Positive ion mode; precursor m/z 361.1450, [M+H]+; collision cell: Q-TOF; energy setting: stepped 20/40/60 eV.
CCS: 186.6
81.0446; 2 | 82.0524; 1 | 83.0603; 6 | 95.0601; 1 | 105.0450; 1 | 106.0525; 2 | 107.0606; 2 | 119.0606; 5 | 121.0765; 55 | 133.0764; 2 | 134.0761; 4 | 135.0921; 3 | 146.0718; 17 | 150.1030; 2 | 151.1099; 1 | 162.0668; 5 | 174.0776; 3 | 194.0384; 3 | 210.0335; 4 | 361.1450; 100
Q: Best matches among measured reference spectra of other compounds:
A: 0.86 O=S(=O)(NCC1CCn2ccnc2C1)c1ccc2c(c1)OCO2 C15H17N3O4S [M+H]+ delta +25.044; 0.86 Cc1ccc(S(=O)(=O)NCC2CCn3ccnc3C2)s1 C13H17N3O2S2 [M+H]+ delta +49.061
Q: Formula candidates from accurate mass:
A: C17H22F2O6 (-2.0 ppm), C16H20N6O2S (+2.4 ppm), C18H26F2OS2 (-4.4 ppm), C18H29ClOS2 (+8.0 ppm); 90 CHNOPSFCl formulas within 10 ppm
Q: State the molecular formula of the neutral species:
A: C16H20N6O2S
Q: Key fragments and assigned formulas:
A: 146.0718 C8H8N3+, 121.0765 C7H9N2+, 83.0603 C4H7N2+
Q: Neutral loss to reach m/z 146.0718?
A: C8H13N3O2S
Q: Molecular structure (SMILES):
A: Cc1nn(C)c2ncc(S(=O)(=O)NCC3CCn4ccnc4C3)cc12
